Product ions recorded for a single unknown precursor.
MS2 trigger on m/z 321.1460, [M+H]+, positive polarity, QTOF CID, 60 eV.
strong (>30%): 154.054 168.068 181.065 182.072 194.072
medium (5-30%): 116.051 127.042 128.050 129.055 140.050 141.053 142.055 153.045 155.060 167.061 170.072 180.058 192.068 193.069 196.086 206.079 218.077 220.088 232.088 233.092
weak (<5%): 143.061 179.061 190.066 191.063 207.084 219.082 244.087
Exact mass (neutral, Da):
320.1386
Elemental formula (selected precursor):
C17H17N6O+
Determine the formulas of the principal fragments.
182.072 C11H8N3+; 168.068 C11H8N2+; 154.054 C10H6N2+
Looking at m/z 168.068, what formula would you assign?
C11H8N2+
The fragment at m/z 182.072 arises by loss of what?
C6H9N3O
Which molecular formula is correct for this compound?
C17H16N6O
Degree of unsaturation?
13
Structural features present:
methoxy, aniline nitrogen, nitrile, benzene ring, pyridine, pyrrolidine
Resolved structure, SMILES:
COC1CN(c2c(C#N)cnc3ccccc23)CC1c1c[nH]nn1
